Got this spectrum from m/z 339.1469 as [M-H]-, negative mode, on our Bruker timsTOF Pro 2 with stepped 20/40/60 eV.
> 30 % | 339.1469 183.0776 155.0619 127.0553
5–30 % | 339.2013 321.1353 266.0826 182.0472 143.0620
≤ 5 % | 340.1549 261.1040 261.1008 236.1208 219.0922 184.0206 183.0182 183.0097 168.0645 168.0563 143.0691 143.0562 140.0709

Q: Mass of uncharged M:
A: 340.1535
Q: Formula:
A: C18H20N4O3
Q: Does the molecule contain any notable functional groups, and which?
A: amide, methoxy, benzene ring, pyrrolidine
Q: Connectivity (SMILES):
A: COCC1(C(N)=O)CCCN1C(=O)c1cnnc(-c2ccccc2)c1
